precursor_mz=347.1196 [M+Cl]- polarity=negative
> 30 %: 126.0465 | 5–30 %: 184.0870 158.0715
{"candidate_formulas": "C16H17FN6 (+1.0 ppm), C12H22F2N2O5 (+1.7 ppm), C15H21F5O (-3.4 ppm); 18 CHNOPSFCl formulas within 5 ppm", "formula": "C16H17FN6", "smiles": "Cc1ncnc(N2CCN(c3nc4ccccc4[nH]3)CC2)c1F", "instrument": "Orbitrap ID-X", "collision_energy": "NCE 60%"}
